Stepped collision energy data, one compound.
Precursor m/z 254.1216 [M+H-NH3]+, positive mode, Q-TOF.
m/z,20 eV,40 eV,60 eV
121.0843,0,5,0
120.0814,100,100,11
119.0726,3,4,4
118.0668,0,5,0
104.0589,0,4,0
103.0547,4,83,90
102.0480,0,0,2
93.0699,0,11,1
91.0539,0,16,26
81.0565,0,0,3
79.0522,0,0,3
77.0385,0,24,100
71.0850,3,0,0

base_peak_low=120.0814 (C8H10N+); base_peak_high=77.0385 (C6H5+)
Which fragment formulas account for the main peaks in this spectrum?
120.0814 C8H10N+; 103.0547 C8H7+; 93.0699 C7H9+; 91.0539 C7H7+; 77.0385 C6H5+
Formula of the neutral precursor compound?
C13H22N2O2S
Which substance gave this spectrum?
N-(2-amino-2-phenylethyl)-2-methylbutane-1-sulfonamide
Give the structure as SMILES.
CCC(C)CS(=O)(=O)NCC(N)c1ccccc1
